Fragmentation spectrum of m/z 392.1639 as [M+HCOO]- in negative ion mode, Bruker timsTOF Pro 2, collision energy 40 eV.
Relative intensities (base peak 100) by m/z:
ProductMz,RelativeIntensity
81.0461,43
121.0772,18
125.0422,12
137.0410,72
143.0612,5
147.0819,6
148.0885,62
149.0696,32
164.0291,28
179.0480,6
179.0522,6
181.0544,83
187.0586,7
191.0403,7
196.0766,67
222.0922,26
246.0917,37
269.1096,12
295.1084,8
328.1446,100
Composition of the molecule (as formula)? C18H22FN3O3
Calc. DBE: 9
Elucidated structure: C(CC(=O)NC1CC(O)C1n1cc(C)cn1)c1ccc(OC)c(F)c1
Compound: 3-(3-fluoro-4-methoxyphenyl)-N-[(1S,2R,3R)-3-hydroxy-2-(4-methyl-1H-pyrazol-1-yl)cyclobutyl]propanamide
